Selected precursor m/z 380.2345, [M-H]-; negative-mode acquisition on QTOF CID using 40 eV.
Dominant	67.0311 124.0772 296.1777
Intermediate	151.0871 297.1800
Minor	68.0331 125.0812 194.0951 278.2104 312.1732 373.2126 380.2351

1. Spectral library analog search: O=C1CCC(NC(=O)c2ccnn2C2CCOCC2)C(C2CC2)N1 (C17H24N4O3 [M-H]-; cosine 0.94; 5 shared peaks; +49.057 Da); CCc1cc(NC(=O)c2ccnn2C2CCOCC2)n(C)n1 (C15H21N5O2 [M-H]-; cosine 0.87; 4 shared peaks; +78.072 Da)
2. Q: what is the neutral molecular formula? C23H31N3O2
3. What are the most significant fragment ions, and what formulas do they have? 296.1777 C18H22N3O-, 151.0871 C8H11N2O-, 67.0311 C3H3N2-
4. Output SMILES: O=C(NCC1(Cc2ccccc2)CCCCC1)c1ccnn1C1CCOCC1
